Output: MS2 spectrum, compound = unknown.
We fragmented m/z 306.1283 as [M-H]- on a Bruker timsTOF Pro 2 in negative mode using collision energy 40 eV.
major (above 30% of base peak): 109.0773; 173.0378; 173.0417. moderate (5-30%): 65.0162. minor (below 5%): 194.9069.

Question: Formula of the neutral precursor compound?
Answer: C15H21N3O2S
Question: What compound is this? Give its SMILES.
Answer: c1cc(C)c(NS(=O)(=O)c2cn(C(C)C)cn2)c(CC)c1
